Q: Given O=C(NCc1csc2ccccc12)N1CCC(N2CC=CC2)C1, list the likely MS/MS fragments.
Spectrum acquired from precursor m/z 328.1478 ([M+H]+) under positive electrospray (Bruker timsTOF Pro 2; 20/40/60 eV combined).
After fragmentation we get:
* 328.1481 <0.14>
* 285.1424 <0.03>
* 180.1137 <0.07>
* 165.1029 <0.05>
* 163.0870 <0.06>
* 149.0235 <0.05>
* 147.0269 <1.00>
* 137.0714 <0.07>
* 103.0545 <0.03>
Ion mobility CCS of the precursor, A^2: 169.3
